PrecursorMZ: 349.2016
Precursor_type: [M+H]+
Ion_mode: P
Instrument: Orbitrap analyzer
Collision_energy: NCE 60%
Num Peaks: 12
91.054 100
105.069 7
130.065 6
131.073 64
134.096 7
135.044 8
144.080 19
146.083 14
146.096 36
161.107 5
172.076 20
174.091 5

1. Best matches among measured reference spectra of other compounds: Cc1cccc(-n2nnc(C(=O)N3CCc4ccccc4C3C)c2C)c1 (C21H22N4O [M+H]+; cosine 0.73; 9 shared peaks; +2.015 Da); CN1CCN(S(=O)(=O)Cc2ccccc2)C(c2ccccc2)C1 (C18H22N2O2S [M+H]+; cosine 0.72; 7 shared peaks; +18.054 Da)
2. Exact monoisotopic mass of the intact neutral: 348.1950
3. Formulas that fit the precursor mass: C13H25F5N4O (-1.5 ppm), C21H24N4O (-2.0 ppm), C18H33FOS2 (-3.9 ppm), C15H29ClN4O3 (+4.3 ppm); 16 CHNOPSFCl formulas within 5 ppm
4. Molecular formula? C21H24N4O
5. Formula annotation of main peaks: 146.096 C10H12N+, 144.080 C10H10N+, 131.073 C9H9N+, 105.069 C8H9+, 91.054 C7H7+
6. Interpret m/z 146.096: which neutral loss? C11H13N3O
7. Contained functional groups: amide, benzene ring
8. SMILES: Cc1ccc(-n2cc(C(=O)NC(C)CCc3ccccc3)nn2)cc1C
9. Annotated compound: 1-(3,4-dimethylphenyl)-N-(4-phenylbutan-2-yl)-1H-1,2,3-triazole-4-carboxamide
